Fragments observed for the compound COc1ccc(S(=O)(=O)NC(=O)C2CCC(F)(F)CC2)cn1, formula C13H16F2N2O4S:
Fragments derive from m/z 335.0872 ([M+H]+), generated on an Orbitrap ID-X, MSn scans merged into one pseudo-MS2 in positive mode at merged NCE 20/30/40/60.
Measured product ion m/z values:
HIGH (> 30 %): [189.0328 [C6H9N2O3S+]]
MID (5–30 %): [78.0337 [C5H4N+]	80.0494 [C5H6N+]	109.0521 [C6H7NO+]	175.0172 [C5H7N2O3S+]	190.0168	335.0871 [C13H17F2N2O4S+]]
LOW (≤ 5 %): [66.0337 [C4H4N+]	93.0446	94.0286 [C5H4NO+]	174.0094 [C5H6N2O3S+]]
